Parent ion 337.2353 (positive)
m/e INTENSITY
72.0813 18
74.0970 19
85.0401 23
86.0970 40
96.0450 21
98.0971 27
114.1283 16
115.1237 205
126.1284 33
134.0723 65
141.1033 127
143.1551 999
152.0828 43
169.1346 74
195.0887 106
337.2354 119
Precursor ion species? [M+H]+. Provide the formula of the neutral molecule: C16H28N6O2. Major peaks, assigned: 195.0887 C8H11N4O2+; 169.1346 C9H17N2O+; 143.1551 C8H19N2+; 141.1033 C7H13N2O+; 115.1237 C6H15N2+. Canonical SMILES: CCN(CC)C1CCN(C(=O)NCc2nnc(C3CCCO3)[nH]2)C1. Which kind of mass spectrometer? Bruker timsTOF Pro 2. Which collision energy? 20/40/60 eV combined. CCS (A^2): 181.2.
